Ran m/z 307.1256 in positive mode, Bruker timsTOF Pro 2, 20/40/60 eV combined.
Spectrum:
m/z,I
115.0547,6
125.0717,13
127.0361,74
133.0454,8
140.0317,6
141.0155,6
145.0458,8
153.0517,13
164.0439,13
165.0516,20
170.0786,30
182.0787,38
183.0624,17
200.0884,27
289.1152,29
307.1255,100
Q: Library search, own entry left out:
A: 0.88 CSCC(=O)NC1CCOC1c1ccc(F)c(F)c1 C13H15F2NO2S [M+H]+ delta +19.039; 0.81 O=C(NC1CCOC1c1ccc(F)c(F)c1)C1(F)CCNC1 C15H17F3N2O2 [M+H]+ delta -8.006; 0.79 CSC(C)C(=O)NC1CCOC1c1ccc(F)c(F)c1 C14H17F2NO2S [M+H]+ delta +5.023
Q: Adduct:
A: [M+H]+
Q: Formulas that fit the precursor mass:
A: C16H16F2N2O2 (+1.1 ppm), C21H19Cl (+2.6 ppm), C11H17ClF2N6 (+3.9 ppm), C10H19ClN6O3 (-7.8 ppm), C12H22ClF3O3 (-8.6 ppm); 41 CHNOPSFCl formulas within 10 ppm
Q: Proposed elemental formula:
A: C16H16F2N2O2
Q: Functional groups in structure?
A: amide, nitrile, benzene ring, aryl fluoride
Q: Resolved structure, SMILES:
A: N#CC1(CC(=O)NC2CCOC2c2ccc(F)c(F)c2)CC1
Q: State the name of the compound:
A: rac-2-(1-cyanocyclopropyl)-N-[(2R,3S)-2-(3,4-difluorophenyl)oxolan-3-yl]acetamide
